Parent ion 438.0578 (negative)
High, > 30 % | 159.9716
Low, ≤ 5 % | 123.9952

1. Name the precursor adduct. [M+Cl]-
2. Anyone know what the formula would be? C17H23Cl2N3O2S
3. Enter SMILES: O=C(NCC1(N2CCOCC2)CCSCC1)Nc1ccc(Cl)c(Cl)c1
4. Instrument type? Orbitrap ID-X
5. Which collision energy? NCE 60
